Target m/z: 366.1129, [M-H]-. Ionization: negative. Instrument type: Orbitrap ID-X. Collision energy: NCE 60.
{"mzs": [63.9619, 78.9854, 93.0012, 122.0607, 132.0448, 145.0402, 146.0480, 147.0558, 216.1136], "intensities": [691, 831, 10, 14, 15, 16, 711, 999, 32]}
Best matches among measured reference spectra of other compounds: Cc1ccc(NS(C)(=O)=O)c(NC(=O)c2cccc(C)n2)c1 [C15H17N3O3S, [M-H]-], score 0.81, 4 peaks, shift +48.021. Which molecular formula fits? C16H21N3O5S. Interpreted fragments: 216.1136 C12H14N3O-; 147.0558 C8H7N2O-; 146.0480 C8H6N2O-; 78.9854 CH3O2S-; 63.9619 O2S-. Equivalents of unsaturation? 8. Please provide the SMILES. Cc1ccc2oc(N3CCN(CCS(=O)(=O)CC(=O)O)CC3)nc2c1.
